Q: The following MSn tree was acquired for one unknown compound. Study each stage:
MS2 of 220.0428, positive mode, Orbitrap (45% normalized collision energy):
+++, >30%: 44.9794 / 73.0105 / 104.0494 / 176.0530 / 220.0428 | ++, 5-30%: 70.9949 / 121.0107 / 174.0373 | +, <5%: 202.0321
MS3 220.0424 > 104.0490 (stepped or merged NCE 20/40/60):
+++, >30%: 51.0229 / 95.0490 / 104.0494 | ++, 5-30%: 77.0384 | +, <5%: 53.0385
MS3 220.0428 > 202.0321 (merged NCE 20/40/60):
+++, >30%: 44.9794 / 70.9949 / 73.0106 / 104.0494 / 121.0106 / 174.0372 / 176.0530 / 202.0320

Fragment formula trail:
C11H10NO2S+ -(H2O)-> C11H8NOS+
{"adduct": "[M+H]+", "formula": "C11H9NO2S", "smiles": "c1ccccc1-c1nc(C)c(C(=O)O)s1"}
